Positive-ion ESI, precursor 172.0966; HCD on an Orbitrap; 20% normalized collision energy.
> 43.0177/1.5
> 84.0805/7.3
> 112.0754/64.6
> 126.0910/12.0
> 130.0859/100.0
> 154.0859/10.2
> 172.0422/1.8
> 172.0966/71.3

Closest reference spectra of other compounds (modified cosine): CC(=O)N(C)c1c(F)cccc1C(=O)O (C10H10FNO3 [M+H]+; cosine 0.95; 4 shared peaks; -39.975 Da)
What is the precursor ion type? [M+H]+
Formula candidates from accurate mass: C8H13NO3 (-1.3 ppm)
Empirical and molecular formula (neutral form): C8H13NO3
Top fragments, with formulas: 154.0859 C8H12NO2+; 130.0859 C6H12NO2+; 126.0910 C7H12NO+; 112.0754 C6H10NO+; 84.0805 C5H10N+
What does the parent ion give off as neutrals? H2O (water) to 154.0859; C2H2O (ketene) to 130.0859; CH2O2 (formic acid (or H2O + CO)) to 126.0910
Peaks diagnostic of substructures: 84.0805 = tetrahydropyridinium (piperidine type)
Calculate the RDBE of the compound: 3
Groups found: carboxylic acid, amide, piperidine
Structure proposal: CC(=O)N1CCC(C(=O)O)CC1
